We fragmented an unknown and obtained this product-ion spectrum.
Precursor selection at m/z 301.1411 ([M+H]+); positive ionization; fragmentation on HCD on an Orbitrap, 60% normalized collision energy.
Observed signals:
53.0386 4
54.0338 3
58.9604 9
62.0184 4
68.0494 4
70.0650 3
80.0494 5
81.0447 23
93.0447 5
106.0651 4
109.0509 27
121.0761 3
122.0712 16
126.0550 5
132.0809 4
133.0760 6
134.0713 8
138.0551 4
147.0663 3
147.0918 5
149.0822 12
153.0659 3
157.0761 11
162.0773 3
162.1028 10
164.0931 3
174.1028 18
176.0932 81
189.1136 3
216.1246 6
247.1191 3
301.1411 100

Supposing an [M+H]+ ion, M works out to 301.1411 - 1.0073 = 300.1338 Da.
The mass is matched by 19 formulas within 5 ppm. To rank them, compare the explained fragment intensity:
C14H16N6O2 +1.2 ppm, 96%
C11H17FN6O3 -2.6 ppm, 89%
C9H17ClN10 +4.0 ppm, 78%
C12H21N4O3P -4.3 ppm, 60%
Highest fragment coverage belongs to C14H16N6O2, which deviates by +1.2 ppm and has RDBE 10.
Formulas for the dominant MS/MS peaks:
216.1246 C11H14N5+, loss of C3H3NO2
176.0932 C8H10N5+, loss of C6H7NO2
149.0822 C7H9N4+, loss of C7H8N2O2
93.0447 C5H5N2+, loss of C9H12N4O2
80.0494 C5H6N+, loss of C9H11N5O2
Interpreted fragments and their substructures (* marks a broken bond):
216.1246 *C1CN(c2c(C)c(C)nc3ncnn23)CC1*
149.0822 *c1c(C)c(C)nc2ncnn12
Output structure n12ncnc1nc(C)c(C)c2N1CC2C(=O)N(C)C(=O)C2C1, formula C14H16N6O2.
